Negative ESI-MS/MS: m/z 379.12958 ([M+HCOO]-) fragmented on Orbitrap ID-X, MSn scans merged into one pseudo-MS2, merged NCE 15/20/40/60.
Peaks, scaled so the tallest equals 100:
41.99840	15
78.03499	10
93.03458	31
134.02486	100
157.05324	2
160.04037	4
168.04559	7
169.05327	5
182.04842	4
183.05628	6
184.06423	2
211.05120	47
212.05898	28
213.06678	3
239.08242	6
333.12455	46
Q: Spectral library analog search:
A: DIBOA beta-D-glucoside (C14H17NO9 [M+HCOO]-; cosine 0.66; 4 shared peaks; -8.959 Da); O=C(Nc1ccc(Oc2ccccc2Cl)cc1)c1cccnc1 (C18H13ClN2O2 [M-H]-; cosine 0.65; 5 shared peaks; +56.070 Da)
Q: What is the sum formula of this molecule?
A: C20H18N2O3
Q: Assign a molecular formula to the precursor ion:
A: C21H19N2O5-
Q: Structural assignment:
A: O=C(Nc1cccc(OCCOc2ccccc2)c1)c1cccnc1
